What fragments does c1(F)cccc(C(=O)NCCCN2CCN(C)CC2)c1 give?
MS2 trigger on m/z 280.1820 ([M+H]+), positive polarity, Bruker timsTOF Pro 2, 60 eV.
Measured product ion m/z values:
'74.0158': 4
'75.0233': 7
'95.0296': 86
'123.0246': 100
CCS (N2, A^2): 165.2
